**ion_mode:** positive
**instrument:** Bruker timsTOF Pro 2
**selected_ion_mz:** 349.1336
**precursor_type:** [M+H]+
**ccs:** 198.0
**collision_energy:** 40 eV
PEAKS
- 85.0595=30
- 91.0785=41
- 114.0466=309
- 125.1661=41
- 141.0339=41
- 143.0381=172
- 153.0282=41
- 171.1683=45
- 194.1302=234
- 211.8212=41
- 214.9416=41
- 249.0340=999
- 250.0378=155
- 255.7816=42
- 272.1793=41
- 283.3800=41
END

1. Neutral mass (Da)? 348.1256
2. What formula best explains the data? C16H20N4O3S
3. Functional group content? amide; sulfone; primary amine; benzene ring; piperidine; pyrazole
4. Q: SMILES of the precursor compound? CS(=O)(=O)c1ccccc1-n1cc(C(=O)N2CCCC(N)C2)cn1
